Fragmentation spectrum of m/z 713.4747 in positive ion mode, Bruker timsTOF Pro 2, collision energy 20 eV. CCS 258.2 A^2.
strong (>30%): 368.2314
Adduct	[2M+Na]+
Formula	C20H31N3O2
Precursor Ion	C40H62N6NaO4+
Fragments	368.2314 C20H31N3NaO2+
